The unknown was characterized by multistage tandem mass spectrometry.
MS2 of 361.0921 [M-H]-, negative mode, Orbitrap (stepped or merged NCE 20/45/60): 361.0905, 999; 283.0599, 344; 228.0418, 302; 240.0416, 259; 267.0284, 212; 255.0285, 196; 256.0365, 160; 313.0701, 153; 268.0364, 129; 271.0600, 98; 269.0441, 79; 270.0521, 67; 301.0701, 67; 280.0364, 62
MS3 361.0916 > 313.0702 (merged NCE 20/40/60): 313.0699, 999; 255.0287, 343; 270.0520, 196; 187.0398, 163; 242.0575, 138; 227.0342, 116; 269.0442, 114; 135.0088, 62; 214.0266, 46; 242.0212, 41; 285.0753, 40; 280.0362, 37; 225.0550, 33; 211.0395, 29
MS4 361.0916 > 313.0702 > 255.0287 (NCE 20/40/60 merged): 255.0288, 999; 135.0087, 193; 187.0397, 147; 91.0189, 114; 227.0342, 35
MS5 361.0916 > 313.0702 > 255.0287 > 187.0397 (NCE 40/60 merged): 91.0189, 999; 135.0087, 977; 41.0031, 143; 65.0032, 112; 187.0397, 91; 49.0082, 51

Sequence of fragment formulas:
C18H17O8- -(CH4O2)-> C17H13O6- -(C3H6O)-> C14H7O5-
Question: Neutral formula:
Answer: C18H18O8
Question: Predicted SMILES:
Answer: COc1cc(O)c(C(CO)C(O)CO)c2oc3cccc(O)c3c(=O)c12
Question: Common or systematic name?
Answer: Secosterigmatocystin
